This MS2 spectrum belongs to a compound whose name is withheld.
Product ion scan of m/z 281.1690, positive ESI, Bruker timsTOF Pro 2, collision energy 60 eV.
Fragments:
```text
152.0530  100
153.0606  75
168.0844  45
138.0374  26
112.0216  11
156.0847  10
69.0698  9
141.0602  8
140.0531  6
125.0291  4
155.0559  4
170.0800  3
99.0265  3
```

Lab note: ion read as [M+H]+, so M = 281.1690 - 1.0073 = 280.1617 Da.
Accurate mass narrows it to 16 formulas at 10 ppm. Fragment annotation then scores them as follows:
C12H25FN2O2S -1.3 ppm, 7%
C15H24N2OS +2.8 ppm, 95%
C12H22F2N2O3 +6.7 ppm, 5%
C8H21FN8S +8.3 ppm, 56%
On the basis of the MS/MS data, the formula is C15H24N2OS (+2.8 ppm; 5 rings and double bonds).
Sub-formulas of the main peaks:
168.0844 C9H14NS+, loss of C6H11NO
153.0606 C8H11NS+, loss of C7H14NO
152.0530 C8H10NS+, loss of C7H15NO
138.0374 C7H8NS+, loss of C8H17NO
112.0216 C5H6NS+, loss of C10H19NO
Formula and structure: C15H24N2OS; CC(C)(C)c1csc(CCNC(=O)C2CCCC2)n1
